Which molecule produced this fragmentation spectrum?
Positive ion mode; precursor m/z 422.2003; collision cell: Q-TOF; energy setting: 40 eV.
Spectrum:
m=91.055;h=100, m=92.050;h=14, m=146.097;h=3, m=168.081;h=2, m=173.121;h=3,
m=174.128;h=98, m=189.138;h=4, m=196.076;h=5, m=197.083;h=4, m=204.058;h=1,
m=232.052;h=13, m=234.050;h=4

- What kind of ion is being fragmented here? [M+H]+
- So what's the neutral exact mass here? 421.1921
- Calculated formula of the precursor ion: C25H29ClN3O+
- Which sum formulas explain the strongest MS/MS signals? 174.128 C12H16N+, 92.050 C6H6N+, 91.055 C7H7+
- Interpret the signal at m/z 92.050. C6H6N+
- Loss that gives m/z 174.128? C13H13ClN2O
- Any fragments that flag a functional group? 91.055 = benzyl/tropylium
- Neutral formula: C25H28ClN3O
- Calculate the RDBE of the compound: 13
- What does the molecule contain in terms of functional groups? secondary amine, tertiary amine, benzene ring, pyridine, piperidine, aryl chloride
- Identified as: 1-benzyl-N-({5-chloro-2-[(pyridin-3-yl)methoxy]phenyl}methyl)piperidin-4-amine
- In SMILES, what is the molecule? Clc1ccc(OCc2cccnc2)c(CNC2CCN(Cc3ccccc3)CC2)c1
